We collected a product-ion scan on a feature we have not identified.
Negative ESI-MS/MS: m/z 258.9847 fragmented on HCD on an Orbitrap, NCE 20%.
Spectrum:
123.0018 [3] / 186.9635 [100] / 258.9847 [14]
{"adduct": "[M-H]-", "formula": "C8H8N2O4S2", "smiles": "N#Cc1sccc1S(=O)(=O)NCCC(=O)O"}
